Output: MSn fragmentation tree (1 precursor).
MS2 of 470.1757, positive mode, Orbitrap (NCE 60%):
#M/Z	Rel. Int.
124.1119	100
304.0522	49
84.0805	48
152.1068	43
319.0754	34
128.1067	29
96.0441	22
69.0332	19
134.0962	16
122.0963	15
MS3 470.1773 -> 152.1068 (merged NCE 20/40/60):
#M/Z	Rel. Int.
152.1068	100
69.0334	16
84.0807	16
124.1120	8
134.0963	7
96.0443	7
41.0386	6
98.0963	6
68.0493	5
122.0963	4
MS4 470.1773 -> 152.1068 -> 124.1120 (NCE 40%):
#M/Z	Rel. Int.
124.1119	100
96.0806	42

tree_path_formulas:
C24H26ClFN5O2+ -(C15H12ClFN4O)-> C9H14NO+ -(CO)-> C8H14N+
What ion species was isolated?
[M+H]+
Elemental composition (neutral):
C24H25ClFN5O2
Which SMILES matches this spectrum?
c1cc(F)c(Cl)cc1Nc1ncnc2cc(OC)c(NC(=O)C=CCN3CCCCC3)cc12
Give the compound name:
Dacomitinib
